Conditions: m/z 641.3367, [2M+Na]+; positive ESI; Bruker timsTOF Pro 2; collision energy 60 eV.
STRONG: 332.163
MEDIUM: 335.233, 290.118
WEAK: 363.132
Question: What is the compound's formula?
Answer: C17H24FNO3
